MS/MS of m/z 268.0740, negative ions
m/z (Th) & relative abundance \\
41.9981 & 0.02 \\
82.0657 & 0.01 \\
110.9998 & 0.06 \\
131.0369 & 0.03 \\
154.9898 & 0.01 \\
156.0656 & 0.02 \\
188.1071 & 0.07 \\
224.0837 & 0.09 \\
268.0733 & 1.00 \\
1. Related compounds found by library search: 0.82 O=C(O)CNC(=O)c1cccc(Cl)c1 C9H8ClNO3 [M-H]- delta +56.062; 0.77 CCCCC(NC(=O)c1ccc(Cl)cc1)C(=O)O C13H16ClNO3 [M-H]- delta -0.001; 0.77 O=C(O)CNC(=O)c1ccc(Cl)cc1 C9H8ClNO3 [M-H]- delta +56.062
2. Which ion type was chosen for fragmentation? [M-H]-
3. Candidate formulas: C9H14F3N3OS (+1.1 ppm), C12H16NO4P (-1.6 ppm), C7H17ClN5O2P (+1.6 ppm), C13H16ClNO3 (-2.2 ppm), C6H13ClFN7O2 (+3.5 ppm); 12 CHNOPSFCl formulas within 5 ppm
4. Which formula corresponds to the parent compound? C13H16ClNO3
5. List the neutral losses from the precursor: CO2 (carbon dioxide) to 224.0837
6. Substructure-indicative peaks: 41.9981 = cyanate
7. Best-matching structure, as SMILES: C(C(C)C)C(NC(=O)c1ccccc1Cl)C(=O)O
8. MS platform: Orbitrap ID-X, MSn scans merged into one pseudo-MS2
9. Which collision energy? NCE 20/30/40/60 merged
